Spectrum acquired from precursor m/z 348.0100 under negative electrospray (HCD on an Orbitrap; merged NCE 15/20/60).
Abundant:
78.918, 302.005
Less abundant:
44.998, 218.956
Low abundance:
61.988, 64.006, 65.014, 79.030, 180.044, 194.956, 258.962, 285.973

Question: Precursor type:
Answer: [M+HCOO]-
Question: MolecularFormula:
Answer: C12H10BrN5
Question: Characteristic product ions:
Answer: 78.918 = bromide
Question: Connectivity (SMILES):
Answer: CNc1ncnc2c1cnn2-c1cccc(Br)c1
